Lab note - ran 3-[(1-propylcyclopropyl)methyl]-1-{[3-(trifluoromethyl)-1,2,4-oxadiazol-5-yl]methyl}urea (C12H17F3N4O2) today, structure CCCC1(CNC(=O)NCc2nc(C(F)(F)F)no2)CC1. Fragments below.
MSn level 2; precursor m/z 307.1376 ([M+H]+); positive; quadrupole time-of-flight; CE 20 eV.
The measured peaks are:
m/z        rel_int
97.102     23
114.128    36
140.107    6
168.039    100
211.044    19
223.044    12
307.138    39
Collision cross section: 166.8
